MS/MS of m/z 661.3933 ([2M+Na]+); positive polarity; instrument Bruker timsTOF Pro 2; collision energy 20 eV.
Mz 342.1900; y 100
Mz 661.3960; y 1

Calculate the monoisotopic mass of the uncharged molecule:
319.2008
MolecularFormula:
C16H25N5O2
Exercise: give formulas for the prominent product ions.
342.1900 C16H25N5NaO2+
Rings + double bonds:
7
